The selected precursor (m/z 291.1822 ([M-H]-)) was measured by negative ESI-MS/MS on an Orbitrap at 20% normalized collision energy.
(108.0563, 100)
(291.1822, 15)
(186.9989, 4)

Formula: C15H24N4O2
Precursor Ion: C15H23N4O2-
Smiles: C1CCOCC1(C)C(=O)NC(C)Cn1cc(C2CC2)nn1
